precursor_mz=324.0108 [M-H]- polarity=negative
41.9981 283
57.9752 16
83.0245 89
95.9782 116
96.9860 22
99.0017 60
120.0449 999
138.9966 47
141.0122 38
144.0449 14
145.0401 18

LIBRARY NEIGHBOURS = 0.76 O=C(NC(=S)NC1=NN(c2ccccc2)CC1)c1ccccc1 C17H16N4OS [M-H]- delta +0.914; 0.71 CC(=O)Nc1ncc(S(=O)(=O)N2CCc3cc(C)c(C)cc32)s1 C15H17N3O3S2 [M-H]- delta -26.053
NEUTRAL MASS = 325.0191
FORMULA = C12H11N3O4S2
PRECURSOR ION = C12H10N3O4S2-
FRAGMENTS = 141.0122 C5H5N2OS-, 138.9966 C5H3N2OS-, 120.0449 C7H6NO-, 99.0017 C3H3N2S-, 95.9782 C3N2S-, 41.9981 CNO-
DIAGNOSTIC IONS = 41.9981 = cyanate
SMILES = CC(=O)Nc1ncc(S(=O)(=O)NC(=O)c2ccccc2)s1
INSTRUMENT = Orbitrap ID-X
COLLISION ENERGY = NCE 60
